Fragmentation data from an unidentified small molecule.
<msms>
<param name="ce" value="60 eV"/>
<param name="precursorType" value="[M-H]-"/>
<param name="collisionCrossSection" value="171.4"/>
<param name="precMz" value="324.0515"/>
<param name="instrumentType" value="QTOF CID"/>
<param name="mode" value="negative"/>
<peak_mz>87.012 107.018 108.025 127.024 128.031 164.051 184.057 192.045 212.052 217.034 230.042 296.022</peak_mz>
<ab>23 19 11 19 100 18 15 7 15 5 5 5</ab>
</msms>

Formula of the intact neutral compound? C15H13F2NO3S
In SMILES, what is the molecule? O=S(=O)(Nc1cc(F)ccc1F)c1ccc2c(c1)CCCO2
